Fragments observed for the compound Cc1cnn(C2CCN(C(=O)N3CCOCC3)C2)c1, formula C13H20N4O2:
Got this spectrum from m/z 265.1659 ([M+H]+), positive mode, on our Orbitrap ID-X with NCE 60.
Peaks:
41.038 -- 23
42.034 -- 28
53.038 -- 16
68.049 -- 16
70.028 -- 100
83.060 -- 76
94.065 -- 16
95.060 -- 34
96.044 -- 19
114.055 -- 22
135.092 -- 69
178.098 -- 17
